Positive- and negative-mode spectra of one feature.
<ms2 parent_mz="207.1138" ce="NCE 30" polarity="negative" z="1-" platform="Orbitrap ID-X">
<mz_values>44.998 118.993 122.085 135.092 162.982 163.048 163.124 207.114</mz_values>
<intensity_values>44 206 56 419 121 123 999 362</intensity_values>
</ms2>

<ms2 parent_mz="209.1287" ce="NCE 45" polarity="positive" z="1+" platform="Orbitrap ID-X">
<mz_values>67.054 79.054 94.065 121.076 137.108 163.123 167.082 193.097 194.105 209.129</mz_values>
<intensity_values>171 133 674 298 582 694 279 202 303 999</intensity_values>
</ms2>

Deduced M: 208.1211 from 207.1138 as [M-H]-, 208.1214 from 209.1287 as [M+H]+.
Formula: C11H16N2O2
Fragments: from the [M-H]- precursor, 163.124 C10H15N2-, 135.092 C8H11N2-, 122.085 C7H10N2-, 44.998 CHO2-
Smiles: CC(C)c1nc2c([nH]1)CC(C(=O)O)CC2
